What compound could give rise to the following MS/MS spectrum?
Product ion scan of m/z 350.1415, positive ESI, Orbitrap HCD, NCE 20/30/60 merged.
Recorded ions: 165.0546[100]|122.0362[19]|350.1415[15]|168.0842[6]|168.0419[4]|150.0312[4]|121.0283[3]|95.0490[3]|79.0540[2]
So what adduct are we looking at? [M+H]+. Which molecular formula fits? C18H23NO4S. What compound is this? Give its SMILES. C(CNC(=O)c1cccc(OC)c1OC)C(CCO)c1cccs1.
